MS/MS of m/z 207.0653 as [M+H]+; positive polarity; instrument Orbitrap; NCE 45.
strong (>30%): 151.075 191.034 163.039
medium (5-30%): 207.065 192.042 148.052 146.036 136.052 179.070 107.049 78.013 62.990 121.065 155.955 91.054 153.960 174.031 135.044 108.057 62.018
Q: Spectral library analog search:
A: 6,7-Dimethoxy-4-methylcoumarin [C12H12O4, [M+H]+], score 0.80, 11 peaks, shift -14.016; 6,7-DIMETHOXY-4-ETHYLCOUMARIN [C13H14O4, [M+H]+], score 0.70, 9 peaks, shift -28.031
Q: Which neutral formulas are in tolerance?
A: C11H10O4 (+0.6 ppm), C9H12F2OS (+1.6 ppm), C6H11ClN4O2 (+4.7 ppm), C8H11FO5 (-5.0 ppm)
Q: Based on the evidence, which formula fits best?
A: C11H10O4
Q: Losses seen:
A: CH3 (a methyl radical) to 192.042
Q: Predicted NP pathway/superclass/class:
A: Shikimates and Phenylpropanoids > Coumarins
Q: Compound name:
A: Scoparone
Q: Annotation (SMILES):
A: c1cc(=O)oc2cc(OC)c(OC)cc12
Q: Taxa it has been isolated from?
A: Artemisia capillaris, Artemisia scoparia, Zanthoxylum nitidum and 73 more
